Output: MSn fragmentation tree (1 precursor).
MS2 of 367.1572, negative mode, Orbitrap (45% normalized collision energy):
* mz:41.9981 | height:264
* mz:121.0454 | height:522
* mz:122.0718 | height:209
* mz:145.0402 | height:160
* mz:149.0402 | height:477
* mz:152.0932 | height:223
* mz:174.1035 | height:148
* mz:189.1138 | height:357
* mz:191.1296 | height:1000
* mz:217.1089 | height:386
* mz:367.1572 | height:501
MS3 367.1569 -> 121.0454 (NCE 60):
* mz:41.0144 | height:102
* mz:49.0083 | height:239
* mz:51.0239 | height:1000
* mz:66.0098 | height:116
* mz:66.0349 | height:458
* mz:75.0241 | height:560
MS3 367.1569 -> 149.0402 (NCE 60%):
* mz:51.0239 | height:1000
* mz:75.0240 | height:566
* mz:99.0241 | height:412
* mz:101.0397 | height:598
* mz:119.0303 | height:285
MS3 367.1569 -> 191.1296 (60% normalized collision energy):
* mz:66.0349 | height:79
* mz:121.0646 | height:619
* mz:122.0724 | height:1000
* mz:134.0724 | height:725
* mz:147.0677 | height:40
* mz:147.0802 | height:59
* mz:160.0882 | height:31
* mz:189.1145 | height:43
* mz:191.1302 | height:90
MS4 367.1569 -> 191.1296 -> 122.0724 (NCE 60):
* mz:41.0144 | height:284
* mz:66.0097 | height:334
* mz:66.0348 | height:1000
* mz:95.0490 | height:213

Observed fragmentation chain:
C20H20FN4O2- -(C12H14N4O2)-> C8H6F-
C20H20FN4O2- -(C10H5FO2)-> C10H15N4- -(C4H7N)-> C6H8N3-
Q: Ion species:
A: [M-H]-
Q: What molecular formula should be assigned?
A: C20H21FN4O2
Q: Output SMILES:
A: Cc1c(C(=O)N2CCCC(c3n[nH]c(C4CC4)n3)C2)oc2ccc(F)cc12
